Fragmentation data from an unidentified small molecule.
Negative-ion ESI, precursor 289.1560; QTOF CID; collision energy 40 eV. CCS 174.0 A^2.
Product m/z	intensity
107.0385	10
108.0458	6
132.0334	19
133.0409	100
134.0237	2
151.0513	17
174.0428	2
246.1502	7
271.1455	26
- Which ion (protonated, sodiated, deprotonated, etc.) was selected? [M-H]-
- Neutral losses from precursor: H2O (water) to 271.1455
- Which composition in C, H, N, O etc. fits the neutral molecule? C16H22N2O3
- Ring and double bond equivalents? 7
- Does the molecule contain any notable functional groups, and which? amide, phenol, benzene ring
- Which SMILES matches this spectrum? C1CCCC(C)C1CC(=O)Nc1ccc(O)cc1C(N)=O
- Record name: 5-hydroxy-2-[2-(2-methylcyclohexyl)acetamido]benzamide
